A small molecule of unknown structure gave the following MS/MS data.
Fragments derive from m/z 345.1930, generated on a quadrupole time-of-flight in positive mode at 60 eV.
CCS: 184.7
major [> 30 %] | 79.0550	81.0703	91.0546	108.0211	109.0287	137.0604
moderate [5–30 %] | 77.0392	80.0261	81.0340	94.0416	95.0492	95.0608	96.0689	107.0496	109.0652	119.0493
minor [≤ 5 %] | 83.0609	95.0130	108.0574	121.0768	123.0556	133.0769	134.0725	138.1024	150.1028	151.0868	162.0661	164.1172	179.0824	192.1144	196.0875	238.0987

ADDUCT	[M+H]+
FORMULA	C18H24N4O3
SMILES	CCCc1occc1C(=O)NC1CCC(=O)N(C)C1c1ccnn1C
